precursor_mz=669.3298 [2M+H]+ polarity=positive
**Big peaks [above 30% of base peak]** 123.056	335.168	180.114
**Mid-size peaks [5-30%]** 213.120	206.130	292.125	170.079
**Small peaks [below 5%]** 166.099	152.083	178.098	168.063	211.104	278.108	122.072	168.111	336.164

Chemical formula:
C17H20F2N4O
Which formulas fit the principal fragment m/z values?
335.168 C17H21F2N4O+, 292.125 C15H16F2N3O+, 213.120 C11H15F2N2+
Index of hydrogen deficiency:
9
What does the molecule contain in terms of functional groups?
amide, aniline nitrogen, benzene ring, pyrazole, aryl fluoride
Name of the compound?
1-(3,4-difluorophenyl)-4-(4,5-dimethyl-1H-pyrazole-3-carbonyl)-1,4-diazepane
Resolved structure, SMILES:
Cc1[nH]nc(C(=O)N2CCCN(c3ccc(F)c(F)c3)CC2)c1C
Instrument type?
Bruker timsTOF Pro 2
Energy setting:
60 eV
Collision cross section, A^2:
233.5
